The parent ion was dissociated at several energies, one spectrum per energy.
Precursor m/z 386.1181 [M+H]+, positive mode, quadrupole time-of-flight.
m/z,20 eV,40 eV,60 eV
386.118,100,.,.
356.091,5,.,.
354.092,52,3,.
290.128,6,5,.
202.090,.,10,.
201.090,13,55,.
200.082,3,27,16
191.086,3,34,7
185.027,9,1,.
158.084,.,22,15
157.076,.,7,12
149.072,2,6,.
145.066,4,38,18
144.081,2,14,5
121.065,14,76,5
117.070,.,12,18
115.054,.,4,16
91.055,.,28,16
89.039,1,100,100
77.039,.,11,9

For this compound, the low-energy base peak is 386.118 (C19H20N3O4S+) and the high-energy base peak is 89.039 (C7H5+).
Annotate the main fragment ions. 354.092 C18H16N3O3S+, 200.082 C11H10N3O+, 158.084 C10H10N2+, 157.076 C10H9N2+, 121.065 C8H9O+, 117.070 C9H9+, 115.054 C9H7+, 91.055 C7H7+. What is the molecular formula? C19H19N3O4S. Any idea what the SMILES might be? COCc1cccc(S(=O)(=O)Nc2nnc(-c3ccc4c(c3)CCC4)o2)c1.
